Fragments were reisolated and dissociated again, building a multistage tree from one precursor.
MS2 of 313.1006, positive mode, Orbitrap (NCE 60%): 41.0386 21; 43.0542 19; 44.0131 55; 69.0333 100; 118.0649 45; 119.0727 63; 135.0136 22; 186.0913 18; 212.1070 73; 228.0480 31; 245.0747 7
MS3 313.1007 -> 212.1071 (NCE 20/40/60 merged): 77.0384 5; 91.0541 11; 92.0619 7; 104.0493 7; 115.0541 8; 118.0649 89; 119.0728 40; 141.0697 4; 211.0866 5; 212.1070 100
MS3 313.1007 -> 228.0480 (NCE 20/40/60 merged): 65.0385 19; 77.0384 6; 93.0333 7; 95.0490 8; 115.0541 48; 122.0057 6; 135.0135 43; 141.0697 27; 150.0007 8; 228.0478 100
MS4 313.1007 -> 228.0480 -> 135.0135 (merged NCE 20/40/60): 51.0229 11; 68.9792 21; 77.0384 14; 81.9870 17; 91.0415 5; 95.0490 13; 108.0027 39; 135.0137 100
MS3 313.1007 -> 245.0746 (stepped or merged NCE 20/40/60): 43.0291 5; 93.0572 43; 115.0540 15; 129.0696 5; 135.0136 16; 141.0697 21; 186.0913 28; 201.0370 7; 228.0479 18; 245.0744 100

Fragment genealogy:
C17H17N2O2S+ -(C3H3NOS)-> C14H14NO+
C17H17N2O2S+ -(C4H7NO)-> C13H10NOS+ -(C6H5O)-> C7H5NS+
C17H17N2O2S+ -(C4H4O)-> C13H13N2OS+
1. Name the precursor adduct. [M+H]+
2. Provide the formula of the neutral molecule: C17H16N2O2S
3. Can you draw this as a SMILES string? CC1CC(=O)NC(=S)N1c1ccc(Oc2ccccc2)cc1
